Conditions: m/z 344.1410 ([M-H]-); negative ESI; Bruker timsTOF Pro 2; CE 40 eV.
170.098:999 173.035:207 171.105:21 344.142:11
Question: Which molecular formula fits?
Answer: C21H19N3O2
Question: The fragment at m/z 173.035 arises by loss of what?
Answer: C12H13N
Question: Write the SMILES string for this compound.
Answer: c1(C(C)C)cc(C(=O)Nc2ccc3oc(C)nc3c2)c2ccccc2n1
